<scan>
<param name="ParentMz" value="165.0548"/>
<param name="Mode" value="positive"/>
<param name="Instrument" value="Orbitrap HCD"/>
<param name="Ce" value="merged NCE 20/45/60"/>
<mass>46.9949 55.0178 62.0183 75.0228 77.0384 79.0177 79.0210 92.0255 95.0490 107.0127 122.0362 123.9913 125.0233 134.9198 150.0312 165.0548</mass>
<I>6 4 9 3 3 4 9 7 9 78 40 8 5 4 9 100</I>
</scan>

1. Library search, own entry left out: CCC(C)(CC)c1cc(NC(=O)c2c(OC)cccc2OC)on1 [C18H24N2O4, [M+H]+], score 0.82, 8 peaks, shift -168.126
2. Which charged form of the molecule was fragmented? [M+H-H2O]+
3. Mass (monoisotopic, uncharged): 182.0579
4. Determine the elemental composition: C9H10O4
5. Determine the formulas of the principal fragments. 150.0312 C8H6O3+; 122.0362 C7H6O2+; 107.0127 C6H3O2+; 95.0490 C6H7O+; 92.0255 C6H4O+
6. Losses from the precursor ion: CH3 (a methyl radical) to 150.0312
7. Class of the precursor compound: Benzenoids > Benzene and substituted derivatives > Benzoic acids and derivatives
8. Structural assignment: c1(C(=O)O)c(OC)cccc1OC
9. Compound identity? 2,6-DIMETHOXYBENZOIC ACID
10. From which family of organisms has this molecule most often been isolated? Hypoxidaceae
